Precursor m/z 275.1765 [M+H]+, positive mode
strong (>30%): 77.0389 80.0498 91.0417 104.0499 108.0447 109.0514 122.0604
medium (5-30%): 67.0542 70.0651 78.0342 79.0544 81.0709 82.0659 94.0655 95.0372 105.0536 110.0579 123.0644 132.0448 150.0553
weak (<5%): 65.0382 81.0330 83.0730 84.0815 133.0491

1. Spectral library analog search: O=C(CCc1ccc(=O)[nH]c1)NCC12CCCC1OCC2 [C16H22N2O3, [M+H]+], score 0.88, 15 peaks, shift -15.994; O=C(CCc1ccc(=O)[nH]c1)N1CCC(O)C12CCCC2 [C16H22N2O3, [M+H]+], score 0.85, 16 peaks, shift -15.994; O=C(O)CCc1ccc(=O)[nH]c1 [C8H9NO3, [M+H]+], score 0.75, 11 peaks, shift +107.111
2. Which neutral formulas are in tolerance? C13H23FN2O3 (-0.2 ppm), C16H22N2O2 (+4.0 ppm), C11H22F4N2O (+8.7 ppm), C11H20F2N6 (-9.2 ppm), C9H19FN8O (+9.6 ppm); 10 CHNOPSFCl formulas within 10 ppm
3. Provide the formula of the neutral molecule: C16H22N2O2
4. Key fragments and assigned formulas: 122.0604 C7H8NO+; 108.0447 C6H6NO+; 104.0499 C7H6N+; 80.0498 C5H6N+; 77.0389 C6H5+
5. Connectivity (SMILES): O=C(CCc1ccc(=O)[nH]c1)N1CCCC(C2CC2)C1
6. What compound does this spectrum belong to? 5-[3-(3-cyclopropylpiperidin-1-yl)-3-oxopropyl]-1,2-dihydropyridin-2-one
7. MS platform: Bruker timsTOF Pro 2
8. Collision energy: 60 eV
9. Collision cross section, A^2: 174.3
